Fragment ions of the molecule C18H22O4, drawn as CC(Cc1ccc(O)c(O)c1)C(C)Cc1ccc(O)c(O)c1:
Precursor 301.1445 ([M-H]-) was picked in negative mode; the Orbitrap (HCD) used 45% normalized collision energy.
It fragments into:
108.021  13.7 / 109.029  13.5 / 122.037  100.0 / 123.045  9.9 / 135.045  2.3 / 154.027  2.5 / 273.148  4.8 / 301.143  41.4
